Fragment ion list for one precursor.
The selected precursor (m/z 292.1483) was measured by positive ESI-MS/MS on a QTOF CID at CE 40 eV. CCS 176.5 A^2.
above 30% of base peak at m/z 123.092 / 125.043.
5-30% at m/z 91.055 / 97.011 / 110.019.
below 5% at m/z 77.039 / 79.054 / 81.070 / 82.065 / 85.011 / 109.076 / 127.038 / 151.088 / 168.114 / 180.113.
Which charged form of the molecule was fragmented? [M+H]+. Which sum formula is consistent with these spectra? C15H21N3OS. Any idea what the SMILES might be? n1c(C)c(CC(=O)NCc2ccc(CC)s2)c(C)n1C.
